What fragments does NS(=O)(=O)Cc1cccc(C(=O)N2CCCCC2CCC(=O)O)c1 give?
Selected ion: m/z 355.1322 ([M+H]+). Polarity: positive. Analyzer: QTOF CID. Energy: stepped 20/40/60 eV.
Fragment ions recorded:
89.039=0.07 C7H5+,90.047=0.16 C7H6+,118.042=0.25 C8H6O+,134.061=0.03 C8H8NO+,135.045=0.03,138.092=0.02 C8H12NO+,140.108=0.09 C8H14NO+,198.023=1.00 C8H8NO3S+,337.122=0.05 C16H21N2O4S+,355.133=0.24 C16H23N2O5S+
CCS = 179.7
